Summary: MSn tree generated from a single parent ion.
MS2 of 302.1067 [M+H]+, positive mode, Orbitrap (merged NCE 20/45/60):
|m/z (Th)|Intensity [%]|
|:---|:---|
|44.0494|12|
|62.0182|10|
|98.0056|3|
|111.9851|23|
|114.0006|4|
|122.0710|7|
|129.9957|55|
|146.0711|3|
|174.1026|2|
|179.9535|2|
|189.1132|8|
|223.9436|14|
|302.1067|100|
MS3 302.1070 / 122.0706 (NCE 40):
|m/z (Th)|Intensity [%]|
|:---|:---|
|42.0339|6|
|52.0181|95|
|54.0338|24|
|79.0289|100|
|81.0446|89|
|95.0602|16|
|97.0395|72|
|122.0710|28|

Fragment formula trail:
C14H16N5OS+, minus C8H8N2OS gives C6H8N3+
FORMULA: C14H15N5OS
SMILES: C1C2CN(C(=O)c3cscn3)CC2CN1c1cnccn1
